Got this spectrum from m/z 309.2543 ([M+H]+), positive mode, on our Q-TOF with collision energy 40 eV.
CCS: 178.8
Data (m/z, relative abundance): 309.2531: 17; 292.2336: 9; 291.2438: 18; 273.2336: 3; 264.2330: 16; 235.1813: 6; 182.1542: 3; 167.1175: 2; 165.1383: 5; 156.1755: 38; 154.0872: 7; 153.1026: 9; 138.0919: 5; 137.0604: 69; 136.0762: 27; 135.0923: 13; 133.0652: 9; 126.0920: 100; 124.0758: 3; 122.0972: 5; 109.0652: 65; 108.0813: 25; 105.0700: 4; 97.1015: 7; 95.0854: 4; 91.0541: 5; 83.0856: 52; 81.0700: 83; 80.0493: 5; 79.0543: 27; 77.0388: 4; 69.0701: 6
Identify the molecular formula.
C18H32N2O2
Can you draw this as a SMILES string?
CC(C)CC1CCCCCN1C(=O)C1CCC(C(N)=O)CC1
